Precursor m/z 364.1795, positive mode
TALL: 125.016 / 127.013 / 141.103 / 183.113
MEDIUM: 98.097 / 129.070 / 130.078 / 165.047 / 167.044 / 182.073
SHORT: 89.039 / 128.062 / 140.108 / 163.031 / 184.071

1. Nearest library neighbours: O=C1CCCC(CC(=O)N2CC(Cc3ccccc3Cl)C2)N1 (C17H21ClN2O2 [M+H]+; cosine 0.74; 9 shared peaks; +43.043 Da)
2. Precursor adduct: [M+H]+
3. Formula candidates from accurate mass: C16H27ClFN3O3 (-0.8 ppm), C10H28ClFN7O2P (+2.1 ppm), C19H26ClN3O2 (+2.4 ppm), C14H26ClF4N3O (+6.0 ppm), C9H21F4N9O2 (-8.8 ppm); 55 CHNOPSFCl formulas within 10 ppm
4. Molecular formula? C19H26ClN3O2
5. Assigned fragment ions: 183.113 C9H15N2O2+, 182.073 C10H13ClN+, 165.047 C10H10Cl+, 141.103 C7H13N2O+, 130.078 C10H10+, 129.070 C10H9+, 125.016 C7H6Cl+, 98.097 C6H12N+
6. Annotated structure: C1C(Cc2ccccc2Cl)CN1C(=O)NCC1CCN(C(C)=O)CC1
7. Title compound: N-[(1-acetylpiperidin-4-yl)methyl]-3-[(2-chlorophenyl)methyl]azetidine-1-carboxamide
8. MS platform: Bruker timsTOF Pro 2
9. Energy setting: 40 eV
10. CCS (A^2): 189.4
